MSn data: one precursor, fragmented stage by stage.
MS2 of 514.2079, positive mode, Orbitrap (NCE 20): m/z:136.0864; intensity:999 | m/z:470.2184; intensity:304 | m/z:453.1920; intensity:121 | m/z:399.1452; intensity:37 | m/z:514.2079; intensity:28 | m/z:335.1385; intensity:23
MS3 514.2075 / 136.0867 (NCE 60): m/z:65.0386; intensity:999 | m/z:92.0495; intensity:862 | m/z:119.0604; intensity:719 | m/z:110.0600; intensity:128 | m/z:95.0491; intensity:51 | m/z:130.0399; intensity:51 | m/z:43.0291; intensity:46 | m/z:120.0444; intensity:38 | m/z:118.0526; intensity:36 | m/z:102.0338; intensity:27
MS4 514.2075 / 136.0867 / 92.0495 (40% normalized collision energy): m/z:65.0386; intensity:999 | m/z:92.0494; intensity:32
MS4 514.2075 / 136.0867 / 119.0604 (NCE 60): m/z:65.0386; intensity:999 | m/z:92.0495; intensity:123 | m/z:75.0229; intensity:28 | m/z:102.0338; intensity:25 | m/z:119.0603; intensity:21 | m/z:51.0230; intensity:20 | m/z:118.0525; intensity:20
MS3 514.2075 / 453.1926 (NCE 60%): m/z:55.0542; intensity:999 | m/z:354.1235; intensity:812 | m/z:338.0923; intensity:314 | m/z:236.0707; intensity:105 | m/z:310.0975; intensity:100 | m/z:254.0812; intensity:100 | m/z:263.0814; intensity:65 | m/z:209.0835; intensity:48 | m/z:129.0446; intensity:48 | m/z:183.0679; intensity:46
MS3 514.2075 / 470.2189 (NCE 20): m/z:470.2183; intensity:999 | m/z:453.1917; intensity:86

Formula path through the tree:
C28H28N5O5+, minus C21H18N2O5 gives C7H10N3+, minus CH4N2 gives C6H6N+
C28H28N5O5+, minus C21H18N2O5 gives C7H10N3+, minus H3N gives C7H7N2+
C28H28N5O5+, minus CH3NO2 gives C27H25N4O3+
C28H28N5O5+, minus CO2 gives C27H28N5O3+
Adduct	[M+H]+
Formula	C28H27N5O5
Name	Avoralstat
Smiles	O(C)c1cc(-c2ccc(C(=O)NCC3CC3)nc2C(=O)O)c(C(=O)Nc2ccc(C(=N)N)cc2)cc1C=C
